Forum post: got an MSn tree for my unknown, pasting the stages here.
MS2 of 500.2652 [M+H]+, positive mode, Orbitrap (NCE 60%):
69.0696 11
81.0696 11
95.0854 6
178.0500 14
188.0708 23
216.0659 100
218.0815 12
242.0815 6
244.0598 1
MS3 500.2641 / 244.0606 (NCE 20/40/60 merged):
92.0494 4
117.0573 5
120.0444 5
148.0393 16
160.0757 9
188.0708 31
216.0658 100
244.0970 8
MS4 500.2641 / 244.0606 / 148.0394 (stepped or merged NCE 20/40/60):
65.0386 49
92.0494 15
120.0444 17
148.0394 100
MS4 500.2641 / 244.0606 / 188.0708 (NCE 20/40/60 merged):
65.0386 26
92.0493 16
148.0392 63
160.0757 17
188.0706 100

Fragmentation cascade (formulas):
C28H38NO7+, minus C15H28O3 gives C13H10NO4+, minus C5H4O2 gives C8H6NO2+
C28H38NO7+, minus C15H28O3 gives C13H10NO4+, minus C2O2 gives C11H10NO2+
{"formula": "C28H37NO7", "class": "Carboxylic acids and derivatives / Amino acids, peptides, and analogues", "smiles": "C(C=C(C)C)CC(C)=CCCC(C)=CCc1c(O)cc2c(c1O)CN(C(CCC(=O)O)C(=O)O)C2=O", "name": "2-[5,7-dihydroxy-3-oxo-6-[(2E,6E)-3,7,11-trimethyldodeca-2,6,10-trienyl]-1H-isoindol-2-yl]pentanedioic acid"}
